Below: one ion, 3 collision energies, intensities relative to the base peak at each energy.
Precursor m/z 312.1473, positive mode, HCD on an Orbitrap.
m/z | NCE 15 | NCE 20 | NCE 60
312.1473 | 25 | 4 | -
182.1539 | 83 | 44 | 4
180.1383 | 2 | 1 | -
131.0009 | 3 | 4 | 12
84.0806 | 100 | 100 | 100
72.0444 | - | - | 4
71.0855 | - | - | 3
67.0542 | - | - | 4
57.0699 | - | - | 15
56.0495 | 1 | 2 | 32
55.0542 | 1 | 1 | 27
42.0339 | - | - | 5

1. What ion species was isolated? [M+H]+
2. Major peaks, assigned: 182.1539 C11H20NO+, 131.0009 C4H4ClN2O+, 84.0806 C5H10N+, 57.0699 C4H9+, 56.0495 C3H6N+, 55.0542 C4H7+
3. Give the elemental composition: C15H22ClN3O2
4. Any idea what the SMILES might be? CC(C)(C)CC(=O)N1CCC(Oc2ncc(Cl)cn2)CC1
